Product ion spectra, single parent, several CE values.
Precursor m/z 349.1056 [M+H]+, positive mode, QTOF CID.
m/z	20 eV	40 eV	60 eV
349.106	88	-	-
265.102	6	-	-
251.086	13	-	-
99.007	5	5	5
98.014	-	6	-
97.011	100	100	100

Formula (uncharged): C14H21FN2O3S2. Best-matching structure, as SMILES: CN(CC1CC(F)CN1Cc1cccs1)C(=O)CS(C)(=O)=O.
